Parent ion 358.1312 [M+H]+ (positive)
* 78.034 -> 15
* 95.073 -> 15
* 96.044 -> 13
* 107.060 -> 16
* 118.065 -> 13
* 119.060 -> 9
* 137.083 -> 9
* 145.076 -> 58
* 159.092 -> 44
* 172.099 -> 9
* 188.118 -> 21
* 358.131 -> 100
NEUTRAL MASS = 357.1244
FORMULA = C19H20ClN3O2
FRAGMENTS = 188.118 C11H14N3+, 159.092 C10H11N2+, 145.076 C9H9N2+, 118.065 C8H8N+, 107.060 C6H7N2+, 96.044 C5H6NO+, 95.073 C6H9N+, 78.034 C5H4N+
SMILES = c1cccnc1N1CC2CCN(C(=O)COc3ccc(Cl)cc3)C2C1
NAME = 2-(4-chlorophenoxy)-1-[5-(pyridin-2-yl)-octahydropyrrolo[3,4-b]pyrrol-1-yl]ethan-1-one
INSTRUMENT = Orbitrap ID-X, MSn scans merged into one pseudo-MS2
COLLISION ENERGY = NCE 20/40/45/60 merged
